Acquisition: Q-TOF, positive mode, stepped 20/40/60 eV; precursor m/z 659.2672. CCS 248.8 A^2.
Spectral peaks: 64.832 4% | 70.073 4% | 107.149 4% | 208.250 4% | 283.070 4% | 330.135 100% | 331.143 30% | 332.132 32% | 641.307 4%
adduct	[2M+H]+
formula	C18H20ClN3O
